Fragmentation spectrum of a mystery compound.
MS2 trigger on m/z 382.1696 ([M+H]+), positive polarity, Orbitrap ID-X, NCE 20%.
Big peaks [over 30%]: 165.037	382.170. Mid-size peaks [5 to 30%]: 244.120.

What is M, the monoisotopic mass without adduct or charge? 381.1623. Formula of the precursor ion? C20H24N5OS+. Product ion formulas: 244.120 C12H14N5O+, 165.037 C9H9OS+. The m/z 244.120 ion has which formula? C12H14N5O+. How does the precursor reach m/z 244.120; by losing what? C8H10S. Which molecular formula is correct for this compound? C20H23N5OS. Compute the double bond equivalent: 12. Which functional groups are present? amide, pyridine, piperazine, thiophene. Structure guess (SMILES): Cc1cccc2nnc(N3CCN(C(=O)c4cc5c(s4)CCCC5)CC3)n12. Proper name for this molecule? 1-{5-METHYL-[1,2,4]TRIAZOLO[4,3-A]PYRIDIN-3-YL}-4-(4,5,6,7-TETRAHYDRO-1-BENZOTHIOPHENE-2-CARBONYL)PIPERAZINE.
